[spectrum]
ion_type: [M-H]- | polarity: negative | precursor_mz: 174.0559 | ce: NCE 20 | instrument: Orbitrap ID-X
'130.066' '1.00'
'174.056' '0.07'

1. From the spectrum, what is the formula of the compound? C10H9NO2
2. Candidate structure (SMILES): Cc1cccc2cc(C(=O)O)[nH]c12
3. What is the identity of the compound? 7-methyl-1H-indole-2-carboxylic acid
